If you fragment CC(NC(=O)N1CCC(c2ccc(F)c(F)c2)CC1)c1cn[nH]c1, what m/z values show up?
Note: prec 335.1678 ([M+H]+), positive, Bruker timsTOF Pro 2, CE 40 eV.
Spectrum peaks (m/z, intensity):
241.115 (int. 7)
224.089 (int. 15)
198.110 (int. 27)
196.094 (int. 4)
196.058 (int. 4)
181.083 (int. 51)
179.067 (int. 2)
167.067 (int. 5)
166.059 (int. 3)
161.077 (int. 4)
153.052 (int. 25)
141.052 (int. 5)
127.036 (int. 31)
95.061 (int. 100)
68.050 (int. 3)
